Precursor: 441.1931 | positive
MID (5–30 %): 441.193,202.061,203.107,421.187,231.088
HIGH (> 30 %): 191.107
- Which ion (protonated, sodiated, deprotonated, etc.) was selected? [M+H]+
- Monoisotopic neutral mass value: 440.1860
- Which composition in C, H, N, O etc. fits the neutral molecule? C23H25FN4O4
- Fragment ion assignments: 421.187 C23H25N4O4+, 231.088 C11H11N4O2+, 203.107 C13H15O2+, 202.061 C10H8N3O2+, 191.107 C12H15O2+
- Identify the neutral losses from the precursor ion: FH (hydrogen fluoride) to 421.187
- Structure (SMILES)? COc1cc(OC)cc(C2(F)CCN(C(=O)c3ccc(=O)n(-c4cnn(C)c4)c3)CC2)c1
- MS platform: Orbitrap ID-X
- Collision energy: NCE 20
